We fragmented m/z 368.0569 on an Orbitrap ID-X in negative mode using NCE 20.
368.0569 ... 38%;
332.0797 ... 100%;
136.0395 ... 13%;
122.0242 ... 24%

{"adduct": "[M+Cl]-", "candidate_formulas": "C16H16ClN3O3 (-1.6 ppm), C9H15F4N5O2S (-2.3 ppm), C9H22Cl2N5O2P (-4.0 ppm), C13H16FNO8 (+4.5 ppm); 35 CHNOPSFCl formulas within 5 ppm", "formula": "C16H16ClN3O3", "smiles": "O=C(COc1ccccc1Cl)NCCNC(=O)c1cccnc1"}
